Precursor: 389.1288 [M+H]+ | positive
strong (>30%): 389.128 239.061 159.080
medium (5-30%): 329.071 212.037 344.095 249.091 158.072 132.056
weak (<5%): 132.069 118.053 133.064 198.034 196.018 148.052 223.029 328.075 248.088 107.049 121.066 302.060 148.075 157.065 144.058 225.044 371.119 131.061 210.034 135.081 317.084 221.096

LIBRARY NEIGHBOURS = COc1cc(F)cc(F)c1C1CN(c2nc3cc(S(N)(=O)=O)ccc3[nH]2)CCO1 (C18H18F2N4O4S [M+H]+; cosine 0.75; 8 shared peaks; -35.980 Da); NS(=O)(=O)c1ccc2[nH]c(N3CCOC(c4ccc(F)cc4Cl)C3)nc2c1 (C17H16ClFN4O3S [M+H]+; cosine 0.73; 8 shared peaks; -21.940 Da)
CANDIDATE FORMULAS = C10H22ClFN8O3S (+1.8 ppm), C18H20N4O4S (+2.6 ppm), C14H28O8S2 (-2.7 ppm), C15H24N4O4S2 (-6.1 ppm), C12H25ClN4O6S (+8.2 ppm); 151 CHNOPSFCl formulas within 10 ppm
FORMULA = C18H20N4O4S
GROUPS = methoxy, sulfonamide, benzene ring, morpholine, imidazole
SMILES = COc1ccc(C2CN(c3nc4cc(S(N)(=O)=O)ccc4[nH]3)CCO2)cc1
INSTRUMENT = Bruker timsTOF Pro 2
COLLISION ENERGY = stepped 20/40/60 eV
